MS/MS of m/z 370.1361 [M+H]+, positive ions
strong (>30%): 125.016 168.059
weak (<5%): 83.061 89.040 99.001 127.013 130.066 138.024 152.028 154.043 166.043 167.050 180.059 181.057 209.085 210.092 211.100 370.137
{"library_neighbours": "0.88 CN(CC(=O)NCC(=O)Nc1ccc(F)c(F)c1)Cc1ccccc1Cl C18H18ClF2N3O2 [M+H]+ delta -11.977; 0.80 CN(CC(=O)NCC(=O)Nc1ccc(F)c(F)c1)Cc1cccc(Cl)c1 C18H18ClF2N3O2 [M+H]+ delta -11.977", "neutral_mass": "369.1278", "formula": "C17H24ClN3O2S", "precursor_ion": "C17H25ClN3O2S+", "fragments": "209.085 C11H14ClN2+; 168.059 C7H10N3S+; 125.016 C5H5N2S+", "smiles": "CC(C)(CC#N)CS(=O)(=O)N1CCN(Cc2cccc(Cl)c2)CC1", "instrument": "Bruker timsTOF Pro 2", "collision_energy": "40 eV", "ccs": "184.8"}
